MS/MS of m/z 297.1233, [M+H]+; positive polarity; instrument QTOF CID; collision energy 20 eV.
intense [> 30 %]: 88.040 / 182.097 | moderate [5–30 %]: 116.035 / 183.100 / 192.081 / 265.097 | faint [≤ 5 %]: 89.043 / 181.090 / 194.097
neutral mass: 296.1161
formula: C17H16N2O3
groups: amide, methoxy, carbamate, benzene ring
smiles: N(C(=O)CNC(=O)OC)c1ccc2c(c1)Cc1ccccc1-2
